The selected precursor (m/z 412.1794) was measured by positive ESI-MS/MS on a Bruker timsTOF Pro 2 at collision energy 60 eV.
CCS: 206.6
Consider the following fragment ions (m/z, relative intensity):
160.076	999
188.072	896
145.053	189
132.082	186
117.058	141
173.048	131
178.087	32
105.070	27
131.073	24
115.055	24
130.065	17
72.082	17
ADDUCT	[M+H]+
FORMULA	C23H26ClN3O2
SMILES	CC1(C)C(=O)Nc2cc(C(=O)NCC(c3ccccc3Cl)N3CCCC3)ccc21
